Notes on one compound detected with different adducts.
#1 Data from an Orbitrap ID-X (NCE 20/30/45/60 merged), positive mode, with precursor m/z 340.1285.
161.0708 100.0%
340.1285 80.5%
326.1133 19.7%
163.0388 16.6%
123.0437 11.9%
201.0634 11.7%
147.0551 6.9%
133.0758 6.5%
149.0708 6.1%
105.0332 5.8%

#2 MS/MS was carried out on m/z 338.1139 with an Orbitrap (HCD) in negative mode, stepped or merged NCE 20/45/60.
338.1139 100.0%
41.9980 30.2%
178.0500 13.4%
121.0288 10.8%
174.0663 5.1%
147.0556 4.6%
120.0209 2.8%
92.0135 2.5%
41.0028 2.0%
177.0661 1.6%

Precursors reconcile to 339.1212 from 340.1285 as [M+H]+; 339.1212 from 338.1139 as [M-H]-.
formula	C18H17N3O4
fragments	from the [M-H]- precursor, 178.0500 C9H8NO3-, 174.0663 C9H8N3O-, 147.0556 C8H7N2O-, 121.0288 C7H5O2-, 41.9980 CNO-
smiles	COC(=O)c1ccc(C(=O)NCc2ccc(-c3ccnn3C)o2)cc1
